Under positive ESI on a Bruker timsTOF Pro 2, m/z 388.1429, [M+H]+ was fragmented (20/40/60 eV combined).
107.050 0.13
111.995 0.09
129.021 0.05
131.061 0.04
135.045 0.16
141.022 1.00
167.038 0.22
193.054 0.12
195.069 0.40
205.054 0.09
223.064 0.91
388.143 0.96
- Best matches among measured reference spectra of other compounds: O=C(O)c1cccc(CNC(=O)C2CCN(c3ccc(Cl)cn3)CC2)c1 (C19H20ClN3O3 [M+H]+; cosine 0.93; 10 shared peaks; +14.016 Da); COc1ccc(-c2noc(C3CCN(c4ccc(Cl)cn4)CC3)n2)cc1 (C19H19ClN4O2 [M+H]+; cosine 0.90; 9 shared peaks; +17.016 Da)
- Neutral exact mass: 387.1350
- Formulas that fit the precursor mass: C20H22ClN3O3 (+1.7 ppm), C10H23ClFN9O2S (-3.0 ppm), C16H20F3N5OS (+4.0 ppm); 112 CHNOPSFCl formulas within 10 ppm
- Formula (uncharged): C20H22ClN3O3
- What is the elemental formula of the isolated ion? C20H23ClN3O3+
- Key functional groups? carboxylic acid, amide, benzene ring, pyridine, piperidine, aryl chloride
- Proposed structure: CN(Cc1ccc(C(=O)O)cc1)C(=O)C1CCN(c2ccc(Cl)cn2)CC1
